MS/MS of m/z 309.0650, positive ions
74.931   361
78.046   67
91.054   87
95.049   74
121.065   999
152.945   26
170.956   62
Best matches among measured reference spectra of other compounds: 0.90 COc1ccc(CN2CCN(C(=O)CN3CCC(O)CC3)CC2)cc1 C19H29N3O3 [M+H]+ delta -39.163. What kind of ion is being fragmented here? [M+H]+. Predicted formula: C12H12N4O4S. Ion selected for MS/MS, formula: C12H13N4O4S+. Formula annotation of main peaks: 121.065 C8H9O+, 95.049 C6H7O+, 91.054 C7H7+, 78.046 C6H6+. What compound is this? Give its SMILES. COc1ccc(CNC(=O)Nc2ncc([N+](=O)[O-])s2)cc1. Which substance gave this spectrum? AR-A014418. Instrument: Orbitrap ID-X. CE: 60% (normalized).
